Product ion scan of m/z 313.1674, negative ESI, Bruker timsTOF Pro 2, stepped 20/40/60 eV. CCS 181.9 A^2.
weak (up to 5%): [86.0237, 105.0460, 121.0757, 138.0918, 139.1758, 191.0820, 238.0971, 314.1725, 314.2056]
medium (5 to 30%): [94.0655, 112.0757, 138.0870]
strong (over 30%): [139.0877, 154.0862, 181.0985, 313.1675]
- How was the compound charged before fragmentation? [M-H]-
- Neutral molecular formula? C17H22N4O2
- SMILES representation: CCc1cnccc1-c1noc(C(NC(C)=O)C2CCCC2)n1
